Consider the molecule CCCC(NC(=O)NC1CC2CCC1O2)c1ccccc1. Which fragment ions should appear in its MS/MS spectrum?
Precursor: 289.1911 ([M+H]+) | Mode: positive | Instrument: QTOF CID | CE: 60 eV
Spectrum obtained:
Minor, ≤ 5 %: m/z 96.081 [C6H10N+] / 97.065 [C6H9O+] / 114.092 [C6H12NO+]
Moderate, 5–30 %: m/z 77.039 [C6H5+] / 79.055 [C6H7+]
Major, > 30 %: m/z 91.055 [C7H7+]
CCS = 170.5
